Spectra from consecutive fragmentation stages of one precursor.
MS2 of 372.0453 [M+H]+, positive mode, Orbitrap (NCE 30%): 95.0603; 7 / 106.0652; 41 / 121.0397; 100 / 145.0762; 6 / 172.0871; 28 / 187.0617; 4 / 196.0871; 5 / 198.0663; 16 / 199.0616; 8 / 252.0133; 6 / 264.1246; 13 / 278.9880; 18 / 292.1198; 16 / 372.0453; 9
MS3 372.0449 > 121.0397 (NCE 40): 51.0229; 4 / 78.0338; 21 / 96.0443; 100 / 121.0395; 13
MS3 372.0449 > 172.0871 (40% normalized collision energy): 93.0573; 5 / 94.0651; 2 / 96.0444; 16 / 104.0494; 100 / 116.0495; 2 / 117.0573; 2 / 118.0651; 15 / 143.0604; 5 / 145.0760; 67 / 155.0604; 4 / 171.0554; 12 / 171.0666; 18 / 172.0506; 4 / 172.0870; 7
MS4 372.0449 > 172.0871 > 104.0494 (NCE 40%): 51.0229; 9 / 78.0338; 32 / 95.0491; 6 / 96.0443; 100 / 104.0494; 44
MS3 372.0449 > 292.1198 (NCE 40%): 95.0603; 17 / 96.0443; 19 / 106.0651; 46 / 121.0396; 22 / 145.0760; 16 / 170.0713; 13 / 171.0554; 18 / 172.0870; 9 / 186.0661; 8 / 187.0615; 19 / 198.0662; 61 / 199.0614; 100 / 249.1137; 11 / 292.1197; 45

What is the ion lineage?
C16H15BrN5O+ -(BrH)-> C16H14N5O+
Formula	C16H14BrN5O
Smiles	O=c1c(Br)c(NCCc2ccccn2)cnn1-c1ccccn1
